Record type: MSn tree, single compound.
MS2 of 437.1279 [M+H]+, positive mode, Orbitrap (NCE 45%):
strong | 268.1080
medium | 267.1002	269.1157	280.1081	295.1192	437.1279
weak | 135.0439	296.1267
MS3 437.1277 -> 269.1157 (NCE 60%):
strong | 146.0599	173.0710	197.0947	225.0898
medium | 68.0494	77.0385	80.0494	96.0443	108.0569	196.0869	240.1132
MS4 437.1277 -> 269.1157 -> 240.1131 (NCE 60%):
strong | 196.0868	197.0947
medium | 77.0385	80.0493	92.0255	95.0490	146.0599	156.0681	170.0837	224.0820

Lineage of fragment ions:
C22H21N4O4S+ -(C7H6NO2S)-> C15H15N3O2+ -(CHO)-> C14H14N3O+
1. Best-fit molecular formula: C22H20N4O4S
2. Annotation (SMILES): COc1ccc(-c2cc3nc4c(c(=O)n3[nH]2)CN(S(=O)(=O)c2ccccc2)CC4)cc1
3. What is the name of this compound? 2-(4-methoxyphenyl)-7-(phenylsulfonyl)-5,6,7,8-tetrahydropyrazolo[1,5-a]pyrido[4,3-d]pyrimidin-9(1H)-one
